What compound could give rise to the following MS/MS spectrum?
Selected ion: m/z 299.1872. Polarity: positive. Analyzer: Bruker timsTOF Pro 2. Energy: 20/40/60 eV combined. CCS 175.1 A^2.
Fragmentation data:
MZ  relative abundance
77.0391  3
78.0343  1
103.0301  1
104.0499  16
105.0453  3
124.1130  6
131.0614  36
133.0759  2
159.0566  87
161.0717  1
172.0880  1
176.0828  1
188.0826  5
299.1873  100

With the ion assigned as [M+H]+, the free molecule has mass 299.1872 - 1.0073 = 298.1799.
18 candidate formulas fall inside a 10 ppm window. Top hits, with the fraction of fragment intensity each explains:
C9H24ClFN8 +0.9 ppm, 58%
C17H22N4O +1.9 ppm, 100%
C15H27N2O2P -3.7 ppm, 20%
C10H19FN10 +7.1 ppm, 46%
The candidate C17H22N4O wins on explained fragment intensity; error +1.9 ppm, RDBE 9.
My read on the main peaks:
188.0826 C10H10N3O+, loss of C7H13N
159.0566 C9H7N2O+, loss of C8H16N2
131.0614 C8H7N2+, loss of C9H16N2O
124.1130 C8H14N+, loss of C9H9N3O
105.0453 C6H5N2+, loss of C11H18N2O
Substructures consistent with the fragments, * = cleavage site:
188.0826 *CNC(=O)c1ccn2c(C)cnc2c1
159.0566 *C(=O)c1ccn2c(C)cnc2c1
131.0614 *c1ccn2c(C)cnc2c1
124.1130 *CC1CCN(C2CC2)C1
Taken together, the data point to Cc1cnc2cc(C(=O)NCC3CCN(C4CC4)C3)ccn12 (C17H22N4O).
